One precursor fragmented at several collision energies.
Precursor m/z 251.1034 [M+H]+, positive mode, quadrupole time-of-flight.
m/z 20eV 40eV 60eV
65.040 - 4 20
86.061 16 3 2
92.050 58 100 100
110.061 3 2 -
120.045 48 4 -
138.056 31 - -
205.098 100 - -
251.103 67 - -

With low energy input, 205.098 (C11H13N2O2+) is the prominent product ion; with high energy input, 92.050 (C6H6N+) is.
Identify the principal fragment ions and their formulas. 205.098 C11H13N2O2+, 120.045 C7H6NO+, 92.050 C6H6N+, 86.061 C4H8NO+. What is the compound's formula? C12H14N2O4. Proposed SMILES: Cc1cccc(C(=O)N2CCOCC2C(=O)O)n1.
